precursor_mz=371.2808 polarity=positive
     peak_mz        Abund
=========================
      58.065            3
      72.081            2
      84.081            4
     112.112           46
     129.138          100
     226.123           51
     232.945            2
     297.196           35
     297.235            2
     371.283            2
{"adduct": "[M+H]+", "formula": "C22H34N4O", "rdbe": "8", "smiles": "NCCCNCCCCNCCCNC(=O)Cc1cccc2ccccc12", "name": "Naspm", "instrument": "Orbitrap ID-X", "collision_energy": "NCE 30"}
